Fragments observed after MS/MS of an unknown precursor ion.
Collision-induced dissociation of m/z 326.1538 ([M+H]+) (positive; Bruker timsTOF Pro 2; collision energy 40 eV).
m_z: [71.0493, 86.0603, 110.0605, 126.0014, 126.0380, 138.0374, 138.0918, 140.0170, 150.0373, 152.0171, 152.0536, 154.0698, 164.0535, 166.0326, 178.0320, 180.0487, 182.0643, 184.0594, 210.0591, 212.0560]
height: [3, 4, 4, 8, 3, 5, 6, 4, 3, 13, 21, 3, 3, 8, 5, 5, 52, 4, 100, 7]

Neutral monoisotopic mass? 325.1460
Elemental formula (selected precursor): C15H24N3O3S+
Peak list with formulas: 210.0591 C10H12NO2S+, 182.0643 C9H12NOS+, 152.0536 C8H10NS+
Q: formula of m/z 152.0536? C8H10NS+
Anyone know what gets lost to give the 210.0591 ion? C5H12N2O
Molecular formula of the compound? C15H23N3O3S
Ring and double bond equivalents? 6
Which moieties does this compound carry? amide, thiazole
Which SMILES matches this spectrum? CNC(=O)CCN(C)C(=O)c1sc(C2CCCOC2)nc1C
